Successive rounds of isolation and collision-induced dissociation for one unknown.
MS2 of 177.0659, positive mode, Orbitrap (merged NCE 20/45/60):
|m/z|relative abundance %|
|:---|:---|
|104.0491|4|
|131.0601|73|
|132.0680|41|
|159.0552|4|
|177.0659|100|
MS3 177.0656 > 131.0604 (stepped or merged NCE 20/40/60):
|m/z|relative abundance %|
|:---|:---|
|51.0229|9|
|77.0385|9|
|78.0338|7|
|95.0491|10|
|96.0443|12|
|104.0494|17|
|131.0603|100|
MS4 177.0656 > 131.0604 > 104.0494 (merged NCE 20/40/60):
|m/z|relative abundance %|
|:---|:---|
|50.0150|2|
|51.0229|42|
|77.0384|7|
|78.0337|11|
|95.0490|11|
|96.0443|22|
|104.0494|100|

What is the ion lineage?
C9H9N2O2+ -(CH2O2)-> C8H7N2+ -(CHN)-> C7H6N+
Question: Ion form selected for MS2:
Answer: [M+H]+
Question: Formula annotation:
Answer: C9H8N2O2
Question: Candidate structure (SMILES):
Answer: O=C(O)Cc1c[nH]c2cnccc12
